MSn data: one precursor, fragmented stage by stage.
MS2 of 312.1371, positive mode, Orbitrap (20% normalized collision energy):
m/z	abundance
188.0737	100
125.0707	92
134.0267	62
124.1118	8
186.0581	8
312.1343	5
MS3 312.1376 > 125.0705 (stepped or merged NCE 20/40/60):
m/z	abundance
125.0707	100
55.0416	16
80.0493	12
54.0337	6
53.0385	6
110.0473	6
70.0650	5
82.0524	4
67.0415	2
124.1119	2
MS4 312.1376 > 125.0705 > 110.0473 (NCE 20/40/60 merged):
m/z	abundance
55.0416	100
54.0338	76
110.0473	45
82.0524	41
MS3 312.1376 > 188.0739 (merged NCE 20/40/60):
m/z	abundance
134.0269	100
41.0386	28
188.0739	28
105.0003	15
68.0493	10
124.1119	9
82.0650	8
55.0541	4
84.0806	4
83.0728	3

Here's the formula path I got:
C14H22N3O3S+ -(C8H13NO2S)-> C6H9N2O+ -(CH3)-> C5H6N2O+
C14H22N3O3S+ -(C6H8N2O)-> C8H14NO2S+
{"adduct": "[M+H]+", "formula": "C14H21N3O3S", "smiles": "CCc1cnc(OC2CCN(S(=O)(=O)C3CC3)CC2)nc1"}
